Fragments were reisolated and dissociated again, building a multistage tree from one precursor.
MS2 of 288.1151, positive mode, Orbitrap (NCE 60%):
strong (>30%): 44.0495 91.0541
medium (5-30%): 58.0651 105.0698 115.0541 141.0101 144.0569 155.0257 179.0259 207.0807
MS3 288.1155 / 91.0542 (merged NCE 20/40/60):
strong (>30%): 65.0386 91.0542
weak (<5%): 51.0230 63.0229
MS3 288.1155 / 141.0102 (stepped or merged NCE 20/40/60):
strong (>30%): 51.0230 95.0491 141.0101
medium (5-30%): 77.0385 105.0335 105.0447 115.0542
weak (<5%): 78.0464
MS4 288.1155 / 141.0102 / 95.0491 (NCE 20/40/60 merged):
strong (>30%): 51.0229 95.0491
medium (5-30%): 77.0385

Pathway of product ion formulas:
C17H19ClNO+, minus C10H12ClNO gives C7H7+
C17H19ClNO+, minus C10H13N gives C7H6ClO+
Q: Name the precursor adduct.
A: [M+H]+
Q: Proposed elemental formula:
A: C17H18ClNO
Q: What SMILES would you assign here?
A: CN1CCc2cc(Cl)c(O)cc2C(c2ccccc2)C1
Q: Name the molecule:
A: UNII-UGT5535REQ
